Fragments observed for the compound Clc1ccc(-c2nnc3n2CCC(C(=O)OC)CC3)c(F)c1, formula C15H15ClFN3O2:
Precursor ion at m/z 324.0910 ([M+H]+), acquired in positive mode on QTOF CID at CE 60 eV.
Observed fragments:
strong (>30%): 156.0017
medium (5-30%): 248.0390 224.0391 210.0235 135.9954 264.0706 236.0388 164.0017 211.0309 155.0065 92.0504 198.0235 171.0125
weak (<5%): 262.0545 123.9956 136.0438
Ion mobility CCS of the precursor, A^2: 171.6
